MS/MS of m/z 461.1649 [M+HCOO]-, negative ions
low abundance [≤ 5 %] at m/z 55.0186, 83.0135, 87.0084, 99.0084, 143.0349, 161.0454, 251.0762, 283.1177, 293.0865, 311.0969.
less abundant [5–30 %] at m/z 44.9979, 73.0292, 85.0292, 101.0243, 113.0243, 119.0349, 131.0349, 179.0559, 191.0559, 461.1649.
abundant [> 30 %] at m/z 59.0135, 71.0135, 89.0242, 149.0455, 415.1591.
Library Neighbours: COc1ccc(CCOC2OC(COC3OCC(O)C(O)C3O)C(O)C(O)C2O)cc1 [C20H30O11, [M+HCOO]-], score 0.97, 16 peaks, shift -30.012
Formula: C19H28O10
Class: Organooxygen compounds / Carbohydrates and carbohydrate conjugates
Name: Phenethyl 2-O-(beta-D-xylopyranosyl)-beta-D-glucopyranoside
Smiles: OCC1OC(OCCc2ccccc2)C(OC2OCC(O)C(O)C2O)C(O)C1O
Instrument: Orbitrap ID-X
Collision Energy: stepped or merged NCE 15/20/30/60
